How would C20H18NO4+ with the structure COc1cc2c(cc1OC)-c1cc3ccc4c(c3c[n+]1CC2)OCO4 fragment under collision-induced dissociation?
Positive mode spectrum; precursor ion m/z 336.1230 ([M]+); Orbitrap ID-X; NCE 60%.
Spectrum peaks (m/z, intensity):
70.0651=718, 98.0601=74, 112.0757=185, 262.0865=104 = C17H12NO2+, 263.0944=115 = C17H13NO2+, 264.1020=123 = C17H14NO2+, 290.0819=118 = C18H12NO3+, 291.0897=73 = C18H13NO3+, 292.0975=631 = C18H14NO3+, 320.0921=999 = C19H14NO4+
